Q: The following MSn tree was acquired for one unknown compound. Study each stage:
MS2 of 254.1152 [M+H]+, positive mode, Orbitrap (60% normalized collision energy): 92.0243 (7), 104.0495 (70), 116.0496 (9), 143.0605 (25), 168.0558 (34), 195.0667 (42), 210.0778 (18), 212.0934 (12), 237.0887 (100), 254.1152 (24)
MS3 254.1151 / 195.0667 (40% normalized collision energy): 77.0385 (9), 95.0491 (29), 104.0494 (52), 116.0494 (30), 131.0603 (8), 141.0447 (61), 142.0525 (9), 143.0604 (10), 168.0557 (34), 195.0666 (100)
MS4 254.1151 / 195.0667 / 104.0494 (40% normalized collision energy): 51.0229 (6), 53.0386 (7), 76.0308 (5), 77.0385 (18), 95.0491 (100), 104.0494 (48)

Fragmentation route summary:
C12H12N7+, minus CH5N3 gives C11H7N4+
So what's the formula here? C12H11N7. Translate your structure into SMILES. Nc1nc(N)c2nc(-c3ccccc3)c(N)nc2n1. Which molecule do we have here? triamterene.
